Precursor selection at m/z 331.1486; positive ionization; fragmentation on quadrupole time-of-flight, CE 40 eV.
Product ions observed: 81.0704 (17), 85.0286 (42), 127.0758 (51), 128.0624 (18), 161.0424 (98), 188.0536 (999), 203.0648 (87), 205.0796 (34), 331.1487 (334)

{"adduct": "[M+H]+", "fragments": "205.0796 C11H13N2S+; 203.0648 C11H11N2S+; 188.0536 C11H10NS+; 127.0758 C7H11O2+; 85.0286 C4H5O2+", "formula": "C18H22N2O2S", "name": "N-{[4-(4-methyl-1,3-thiazol-5-yl)phenyl]methyl}-3-(oxolan-2-yl)propanamide", "smiles": "Cc1ncsc1-c1ccc(CNC(=O)CCC2CCCO2)cc1"}
